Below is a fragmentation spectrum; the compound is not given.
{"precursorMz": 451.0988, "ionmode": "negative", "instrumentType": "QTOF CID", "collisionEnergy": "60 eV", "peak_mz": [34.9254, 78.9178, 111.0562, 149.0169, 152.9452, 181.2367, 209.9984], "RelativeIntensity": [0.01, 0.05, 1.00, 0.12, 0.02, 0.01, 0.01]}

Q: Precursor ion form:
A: [M+HCOO]-
Q: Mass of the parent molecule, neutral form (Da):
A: 406.1004
Q: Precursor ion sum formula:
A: C19H24BrN4O4-
Q: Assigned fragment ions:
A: 111.0562 C5H7N2O-, 78.9178 Br-
Q: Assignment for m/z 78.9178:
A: Br-
Q: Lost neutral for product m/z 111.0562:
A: C14H17BrN2O3
Q: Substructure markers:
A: 78.9178 = bromide
Q: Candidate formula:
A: C18H23BrN4O2
Q: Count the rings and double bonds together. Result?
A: 9
Q: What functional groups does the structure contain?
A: urea; benzene ring; aryl bromide
Q: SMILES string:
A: CC(C)c1nc(C2(NC(=O)NCc3ccc(Br)cc3)CCCC2)no1
